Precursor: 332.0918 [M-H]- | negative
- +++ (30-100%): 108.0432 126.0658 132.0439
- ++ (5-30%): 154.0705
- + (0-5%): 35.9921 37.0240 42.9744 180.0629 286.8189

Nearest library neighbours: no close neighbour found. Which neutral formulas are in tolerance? C15H16ClN5O2 (-0.5 ppm), C15H21ClFNO2S (+7.6 ppm), C8H18F3N7S2 (-7.9 ppm); 70 CHNOPSFCl formulas within 10 ppm. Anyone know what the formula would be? C15H16ClN5O2. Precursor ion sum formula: C15H15ClN5O2-. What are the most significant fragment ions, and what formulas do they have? 132.0439 C8H6NO-, 126.0658 C5H8N3O-. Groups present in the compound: amide, benzene ring, morpholine, aryl chloride. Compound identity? rac-4-[(1R,2R)-2-(2-chlorophenyl)cyclopropanecarbonyl]-3-(1H-1,2,3,4-tetrazol-5-yl)morpholine. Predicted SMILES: O=C(C1CC1c1ccccc1Cl)N1CCOCC1c1nnn[nH]1. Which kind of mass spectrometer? Bruker timsTOF Pro 2. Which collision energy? 60 eV. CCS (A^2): 188.4.
